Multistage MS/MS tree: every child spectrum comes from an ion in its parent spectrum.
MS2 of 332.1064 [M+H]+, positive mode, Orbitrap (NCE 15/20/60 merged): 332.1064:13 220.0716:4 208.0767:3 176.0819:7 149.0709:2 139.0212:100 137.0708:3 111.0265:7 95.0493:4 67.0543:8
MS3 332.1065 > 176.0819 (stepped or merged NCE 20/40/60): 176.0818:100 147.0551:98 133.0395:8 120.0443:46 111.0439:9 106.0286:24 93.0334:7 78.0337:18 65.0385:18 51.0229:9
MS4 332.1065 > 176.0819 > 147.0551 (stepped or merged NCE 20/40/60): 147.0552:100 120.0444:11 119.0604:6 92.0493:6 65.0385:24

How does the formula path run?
C16H18N3O3S+ -(C7H8O2S)-> C9H10N3O+ -(CH3N)-> C8H7N2O+
1. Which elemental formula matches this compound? C16H17N3O3S
2. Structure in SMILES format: Cc1cc(C)c(C(=O)N2CC3CC2C3c2ocnc2C(N)=O)s1
